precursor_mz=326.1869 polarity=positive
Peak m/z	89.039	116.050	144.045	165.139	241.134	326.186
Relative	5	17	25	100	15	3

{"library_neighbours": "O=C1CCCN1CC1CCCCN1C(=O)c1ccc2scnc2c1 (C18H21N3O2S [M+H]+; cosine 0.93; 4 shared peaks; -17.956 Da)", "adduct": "[M+H]+", "neutral_mass": "325.1790", "formula": "C19H23N3O2", "fragments": "241.134 C15H17N2O+, 165.139 C10H17N2+, 144.045 C9H6NO+, 116.050 C8H6N+, 89.039 C7H5+", "smiles": "c1cc(CC#N)ccc1C(=O)N1CCCCC1CN1CCCC1=O", "instrument": "Bruker timsTOF Pro 2", "collision_energy": "stepped 20/40/60 eV", "ccs": "184.1"}
